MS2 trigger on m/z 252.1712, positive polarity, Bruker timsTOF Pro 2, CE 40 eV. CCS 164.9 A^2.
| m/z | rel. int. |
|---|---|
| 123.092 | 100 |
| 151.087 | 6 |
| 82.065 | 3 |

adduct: [M+H]+
candidate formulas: C13H21N3O2 (+2.2 ppm), C12H26ClNO2 (-5.1 ppm), C8H22ClN7 (+5.6 ppm); 5 CHNOPSFCl formulas within 10 ppm
formula: C13H21N3O2
fragments: 151.087 C8H11N2O+; 123.092 C7H11N2+; 82.065 C5H8N+
name: N-[(oxolan-2-yl)methyl]-2-(1,3,5-trimethyl-1H-pyrazol-4-yl)acetamide
smiles: Cc1nn(C)c(C)c1CC(=O)NCC1CCCO1
